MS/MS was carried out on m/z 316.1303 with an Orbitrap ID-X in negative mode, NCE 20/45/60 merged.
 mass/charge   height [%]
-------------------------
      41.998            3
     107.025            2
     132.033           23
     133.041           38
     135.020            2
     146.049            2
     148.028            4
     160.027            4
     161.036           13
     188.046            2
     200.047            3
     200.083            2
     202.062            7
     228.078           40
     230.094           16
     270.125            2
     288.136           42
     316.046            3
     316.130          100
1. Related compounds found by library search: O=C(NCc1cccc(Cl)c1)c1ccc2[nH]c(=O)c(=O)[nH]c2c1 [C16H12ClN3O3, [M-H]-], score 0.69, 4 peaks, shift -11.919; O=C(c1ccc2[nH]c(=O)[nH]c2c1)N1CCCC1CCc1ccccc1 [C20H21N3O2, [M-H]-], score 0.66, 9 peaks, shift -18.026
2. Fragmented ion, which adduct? [M-H]-
3. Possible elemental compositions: C16H19N3O4 (+0.1 ppm), C10H20N7O3P (+3.3 ppm), C17H15N7 (-4.2 ppm); 20 CHNOPSFCl formulas within 5 ppm
4. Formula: C16H19N3O4
5. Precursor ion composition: C16H18N3O4-
6. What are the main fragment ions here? 288.136 C15H18N3O3-; 230.094 C12H12N3O2-; 228.078 C12H10N3O2-; 202.062 C10H8N3O2-; 161.036 C8H5N2O2-; 160.027 C8H4N2O2-; 133.041 C7H5N2O-; 132.033 C7H4N2O-
7. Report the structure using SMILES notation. CC(C)(O)C1CCCN1C(=O)c1ccc2[nH]c(=O)c(=O)[nH]c2c1
